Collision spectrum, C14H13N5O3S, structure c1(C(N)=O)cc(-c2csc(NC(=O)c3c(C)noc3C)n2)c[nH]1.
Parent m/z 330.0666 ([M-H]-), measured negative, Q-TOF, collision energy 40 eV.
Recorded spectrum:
```
96.046; 8 = C5H6NO-
122.007; 7
134.037; 7
137.018; 15
146.035; 6
148.052; 15
157.028; 8
161.005; 10
162.014; 15 = C7H4N3S-
162.997; 32
164.029; 8 = C7H6N3S-
164.046; 25
180.024; 56 = C7H6N3OS-
187.991; 12 = C8H2N3OS-
188.999; 15
190.008; 100 = C8H4N3OS-
206.027; 7
207.034; 14 = C8H7N4OS-
233.014; 11 = C9H5N4O2S-
313.040; 10 = C14H9N4O3S-
```
Ion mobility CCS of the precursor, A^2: 182.2
